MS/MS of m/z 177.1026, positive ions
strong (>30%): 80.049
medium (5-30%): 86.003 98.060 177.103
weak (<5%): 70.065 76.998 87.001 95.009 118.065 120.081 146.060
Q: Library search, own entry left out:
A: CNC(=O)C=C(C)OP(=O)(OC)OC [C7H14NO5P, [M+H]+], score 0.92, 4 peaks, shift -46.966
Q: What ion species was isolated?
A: [M+H]+
Q: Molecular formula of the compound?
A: C10H12N2O
Q: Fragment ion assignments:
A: 146.060 C9H8NO+, 98.060 C5H8NO+, 80.049 C5H6N+
Q: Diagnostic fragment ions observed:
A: 70.065 = pyrrolinium (proline/pyrrolidine immonium)
Q: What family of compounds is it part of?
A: Pyridines and derivatives / Pyrrolidinylpyridines
Q: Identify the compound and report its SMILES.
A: CN1C(=O)CCC1c1cccnc1
Q: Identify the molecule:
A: cotinine
Q: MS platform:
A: Orbitrap ID-X
Q: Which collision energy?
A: NCE 45
